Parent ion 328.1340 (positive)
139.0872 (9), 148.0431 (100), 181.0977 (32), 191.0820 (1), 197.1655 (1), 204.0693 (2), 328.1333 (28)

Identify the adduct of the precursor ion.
[M+H]+
Candidate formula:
C14H21N3O4S
Formula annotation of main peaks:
181.0977 C9H13N2O2+, 148.0431 C5H10NO2S+, 139.0872 C7H11N2O+
Inferred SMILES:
COc1ncc(C)cc1NC(=O)CC1CS(=O)(=O)CCN1C
Which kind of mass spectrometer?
Bruker timsTOF Pro 2
Energy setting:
20 eV
